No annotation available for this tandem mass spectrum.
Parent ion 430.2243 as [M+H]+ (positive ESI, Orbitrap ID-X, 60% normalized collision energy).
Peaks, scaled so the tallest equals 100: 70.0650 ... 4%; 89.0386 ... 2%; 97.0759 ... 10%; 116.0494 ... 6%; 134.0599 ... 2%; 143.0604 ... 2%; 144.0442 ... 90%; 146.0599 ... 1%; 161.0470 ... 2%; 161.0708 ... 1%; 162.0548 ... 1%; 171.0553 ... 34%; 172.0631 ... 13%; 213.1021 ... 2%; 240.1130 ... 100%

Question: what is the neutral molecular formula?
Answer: C25H27N5O2
Question: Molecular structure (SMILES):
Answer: CCCc1nnc(-c2cc3ccccc3n2CC(=O)N2CCN(c3ccccc3)CC2)o1
